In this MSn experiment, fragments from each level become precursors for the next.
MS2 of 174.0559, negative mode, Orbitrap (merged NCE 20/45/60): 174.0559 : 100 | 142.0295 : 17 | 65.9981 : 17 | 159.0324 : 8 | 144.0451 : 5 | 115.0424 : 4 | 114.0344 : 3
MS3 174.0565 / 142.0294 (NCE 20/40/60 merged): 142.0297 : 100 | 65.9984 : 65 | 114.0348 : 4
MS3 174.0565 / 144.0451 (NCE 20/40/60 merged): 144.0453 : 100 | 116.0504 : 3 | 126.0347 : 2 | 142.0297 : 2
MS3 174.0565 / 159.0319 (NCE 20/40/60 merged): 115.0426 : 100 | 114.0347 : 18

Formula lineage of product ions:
C10H8NO2-, minus CH4O gives C9H4NO-
C10H8NO2-, minus CH2O gives C9H6NO-
C10H8NO2-, minus CH3 gives C9H5NO2-
Question: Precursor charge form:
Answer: [M-H]-
Question: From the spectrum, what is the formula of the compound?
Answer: C10H9NO2
Question: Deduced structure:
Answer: COC(=O)c1c[nH]c2ccccc12
Question: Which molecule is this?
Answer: Methyl indole-3-carboxylate
Question: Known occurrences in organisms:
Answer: Aristolochia kaempferi, Aristolochia cucurbitifolia
